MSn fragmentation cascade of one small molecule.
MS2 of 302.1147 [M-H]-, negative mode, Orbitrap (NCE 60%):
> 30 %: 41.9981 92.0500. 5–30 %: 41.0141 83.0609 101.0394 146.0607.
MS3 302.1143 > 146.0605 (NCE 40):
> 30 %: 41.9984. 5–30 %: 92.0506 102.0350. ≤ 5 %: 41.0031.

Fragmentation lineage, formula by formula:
C15H16N3O4- -(C6H8N2O3)-> C9H8NO-
Give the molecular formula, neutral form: C15H17N3O4. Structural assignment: CC(C)c1noc(CCC(=O)Nc2ccc(C(=O)O)cc2)n1.
